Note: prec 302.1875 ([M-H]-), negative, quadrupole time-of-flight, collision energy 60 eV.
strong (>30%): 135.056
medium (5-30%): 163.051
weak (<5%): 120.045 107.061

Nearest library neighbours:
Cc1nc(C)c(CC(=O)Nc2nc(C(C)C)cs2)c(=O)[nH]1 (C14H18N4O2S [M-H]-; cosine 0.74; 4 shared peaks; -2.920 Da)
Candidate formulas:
C17H25N3O2 (+0.3 ppm), C10H25N9S (-1.9 ppm), C12H26ClN7 (+3.1 ppm), C12H25F4N3O (+4.6 ppm), C15H24F3N3 (+8.4 ppm); 10 CHNOPSFCl formulas within 10 ppm
Identify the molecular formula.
C17H25N3O2
In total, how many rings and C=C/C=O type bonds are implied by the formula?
7
Propose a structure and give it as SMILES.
Cc1nc(C)c(CC(=O)N2CCC3CCCCC3C2)c(=O)[nH]1
